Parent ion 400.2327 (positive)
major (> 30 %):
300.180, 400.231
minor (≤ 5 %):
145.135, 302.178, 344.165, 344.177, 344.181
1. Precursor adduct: [M+Na]+
2. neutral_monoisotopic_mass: 377.2427
3. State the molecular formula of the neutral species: C19H31N5O3
4. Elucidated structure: CN(C)c1ccc(CNC(=O)N2CCCC(NC(=O)OC(C)(C)C)C2)cn1
5. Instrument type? Bruker timsTOF Pro 2
6. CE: 20 eV
7. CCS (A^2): 193.8
